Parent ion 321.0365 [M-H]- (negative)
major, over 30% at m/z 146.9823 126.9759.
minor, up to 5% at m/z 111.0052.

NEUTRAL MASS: 322.0433
FORMULA: C14H9ClF2N4O
RDBE: 11
SMILES: Cn1[nH]cc2c(=NC(=O)c3cc(F)c(Cl)cc3F)ccnc1-2
NAME: 4-chloro-2,5-difluoro-N-{1-methyl-1H,2H,4H-pyrazolo[3,4-b]pyridin-4-ylidene}benzamide
INSTRUMENT: Bruker timsTOF Pro 2
COLLISION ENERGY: 40 eV
CCS: 167.8
